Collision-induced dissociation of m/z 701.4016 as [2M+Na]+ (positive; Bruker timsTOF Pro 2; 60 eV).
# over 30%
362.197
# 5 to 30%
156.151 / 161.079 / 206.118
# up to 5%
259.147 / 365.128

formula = C19H25N5O
precursor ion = C38H50N10NaO2+
smiles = Cc1nnc(NC(=O)C2CCCN(Cc3ccccc3)C2)n1C1CC1
name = 1-benzyl-N-(4-cyclopropyl-5-methyl-4H-1,2,4-triazol-3-yl)piperidine-3-carboxamide
